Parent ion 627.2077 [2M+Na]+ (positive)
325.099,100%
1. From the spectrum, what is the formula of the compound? C16H18N2O2S
2. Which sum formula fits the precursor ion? C32H36N4NaO4S2+
3. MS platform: Bruker timsTOF Pro 2
4. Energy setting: 20 eV
5. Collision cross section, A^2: 249.9
